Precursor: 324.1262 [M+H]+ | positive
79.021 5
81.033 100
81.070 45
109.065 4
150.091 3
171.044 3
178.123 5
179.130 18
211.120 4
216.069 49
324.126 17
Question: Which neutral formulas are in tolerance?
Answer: C11H19ClF5N3 (+0.5 ppm), C16H21NO4S (-0.6 ppm), C9H16ClF2N9 (+1.2 ppm), C14H15F2N5O2 (-1.4 ppm), C13H19F2NO6 (+2.7 ppm); 24 CHNOPSFCl formulas within 5 ppm
Question: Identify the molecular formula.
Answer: C16H21NO4S
Question: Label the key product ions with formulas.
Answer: 216.069 C9H14NO3S+, 179.130 C11H17NO+, 178.123 C11H16NO+, 109.065 C7H9O+, 81.070 C6H9+, 81.033 C5H5O+, 79.021 C2H7OS+
Question: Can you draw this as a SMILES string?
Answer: O=C(C1CC=CCC1)N1CCC(S(=O)(=O)Cc2ccco2)C1
Question: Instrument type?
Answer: Orbitrap ID-X
Question: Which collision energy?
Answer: 30% (normalized)
